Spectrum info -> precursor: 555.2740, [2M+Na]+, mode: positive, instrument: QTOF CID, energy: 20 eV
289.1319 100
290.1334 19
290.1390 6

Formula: C17H18N2O
Fragments: 289.1319 C17H18N2NaO+
